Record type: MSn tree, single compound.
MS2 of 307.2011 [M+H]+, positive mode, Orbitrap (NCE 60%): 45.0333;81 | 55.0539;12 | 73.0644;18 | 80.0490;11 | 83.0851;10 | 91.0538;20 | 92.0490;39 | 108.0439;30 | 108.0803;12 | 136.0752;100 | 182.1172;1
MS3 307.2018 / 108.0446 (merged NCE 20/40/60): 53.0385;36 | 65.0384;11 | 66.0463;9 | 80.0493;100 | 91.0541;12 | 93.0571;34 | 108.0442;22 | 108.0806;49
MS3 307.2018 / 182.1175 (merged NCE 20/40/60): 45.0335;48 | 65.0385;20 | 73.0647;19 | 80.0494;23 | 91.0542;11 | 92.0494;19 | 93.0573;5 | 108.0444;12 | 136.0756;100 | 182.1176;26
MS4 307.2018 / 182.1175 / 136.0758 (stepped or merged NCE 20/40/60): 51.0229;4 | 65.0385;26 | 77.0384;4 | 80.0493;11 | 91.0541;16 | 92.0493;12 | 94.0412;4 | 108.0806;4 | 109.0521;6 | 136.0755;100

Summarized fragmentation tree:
C17H27N2O3+, minus C11H21NO2 gives C6H6NO+
C17H27N2O3+, minus C7H11NO gives C10H16NO2+, minus C2H6O gives C8H10NO+
formula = C17H26N2O3
smiles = CCOCCOc1ccccc1NC(=O)NC1CCCCC1
